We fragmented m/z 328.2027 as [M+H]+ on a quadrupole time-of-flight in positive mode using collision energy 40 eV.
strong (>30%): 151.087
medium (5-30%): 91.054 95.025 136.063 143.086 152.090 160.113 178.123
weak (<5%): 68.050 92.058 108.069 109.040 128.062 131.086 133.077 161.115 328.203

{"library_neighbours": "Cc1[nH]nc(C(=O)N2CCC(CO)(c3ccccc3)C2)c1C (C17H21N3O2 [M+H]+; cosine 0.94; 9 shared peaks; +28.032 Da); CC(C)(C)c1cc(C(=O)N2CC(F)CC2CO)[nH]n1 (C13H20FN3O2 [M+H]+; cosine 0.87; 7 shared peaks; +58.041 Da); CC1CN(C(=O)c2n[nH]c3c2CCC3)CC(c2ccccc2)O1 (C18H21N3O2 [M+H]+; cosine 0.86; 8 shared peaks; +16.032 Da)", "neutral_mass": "327.1947", "formula": "C19H25N3O2", "precursor_ion": "C19H26N3O2+", "name": "[1-(3-tert-butyl-1H-pyrazole-4-carbonyl)-3-phenylpyrrolidin-3-yl]methanol", "smiles": "CC(C)(C)c1n[nH]cc1C(=O)N1CCC(CO)(c2ccccc2)C1"}
